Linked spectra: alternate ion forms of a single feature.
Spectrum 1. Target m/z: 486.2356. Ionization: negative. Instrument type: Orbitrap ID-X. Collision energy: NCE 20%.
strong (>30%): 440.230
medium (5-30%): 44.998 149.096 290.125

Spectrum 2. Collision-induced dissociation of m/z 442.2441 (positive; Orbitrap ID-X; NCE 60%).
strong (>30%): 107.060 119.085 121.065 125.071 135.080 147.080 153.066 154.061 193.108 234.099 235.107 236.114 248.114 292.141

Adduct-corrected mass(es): 441.2374 from 486.2356 as [M+HCOO]-; 441.2368 from 442.2441 as [M+H]+.
Top-ranked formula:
C23H31N5O4
Which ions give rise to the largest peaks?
from the [M+H]+ precursor, 236.114 C10H14N5O2+; 234.099 C10H12N5O2+; 147.080 C10H11O+; 135.080 C9H11O+; 119.085 C9H11+
Suggested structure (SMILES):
Cc1ccc(C(C)C)c(OCC(O)Cn2c(N3CCCC3)nc3c2c(=O)[nH]c(=O)n3C)c1
